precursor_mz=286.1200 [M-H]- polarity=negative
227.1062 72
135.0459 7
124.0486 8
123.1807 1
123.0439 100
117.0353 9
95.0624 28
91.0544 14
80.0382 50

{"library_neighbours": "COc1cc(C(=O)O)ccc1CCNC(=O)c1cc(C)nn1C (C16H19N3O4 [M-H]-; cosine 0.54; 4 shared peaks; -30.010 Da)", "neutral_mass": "287.1270", "formula": "C15H17N3O3", "precursor_ion": "C15H16N3O3-", "rdbe": "9", "smiles": "C(=O)(NCCc1ccc(C(=O)O)cc1)c1cc(C)nn1C", "instrument": "Bruker timsTOF Pro 2", "collision_energy": "40 eV", "ccs": "177.7"}
